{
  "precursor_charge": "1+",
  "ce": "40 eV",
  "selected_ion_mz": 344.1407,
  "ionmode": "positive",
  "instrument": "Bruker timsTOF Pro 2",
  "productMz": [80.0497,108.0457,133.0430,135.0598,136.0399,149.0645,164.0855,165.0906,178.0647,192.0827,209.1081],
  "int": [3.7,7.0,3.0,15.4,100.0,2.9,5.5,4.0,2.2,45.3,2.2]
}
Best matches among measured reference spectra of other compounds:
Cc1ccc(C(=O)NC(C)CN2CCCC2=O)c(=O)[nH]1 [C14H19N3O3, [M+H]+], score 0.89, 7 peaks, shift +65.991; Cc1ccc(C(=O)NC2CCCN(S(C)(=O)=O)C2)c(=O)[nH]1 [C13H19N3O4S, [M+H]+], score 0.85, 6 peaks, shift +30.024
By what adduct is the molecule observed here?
[M+H]+
Formula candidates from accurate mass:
C18H18FN3O3 (+0.6 ppm), C11H23F2N5OS2 (+6.5 ppm), C12H27Cl2N5S (-8.7 ppm); 59 CHNOPSFCl formulas within 10 ppm
What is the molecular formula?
C18H18FN3O3
What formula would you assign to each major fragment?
192.0827 C11H11FNO+, 164.0855 C10H11FN+, 135.0598 C9H8F+, 133.0430 C9H6F+, 80.0497 C5H6N+
Give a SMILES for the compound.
Cc1ccc(C(=O)NC2CC(=O)N(C)C2c2ccc(F)cc2)c(=O)[nH]1
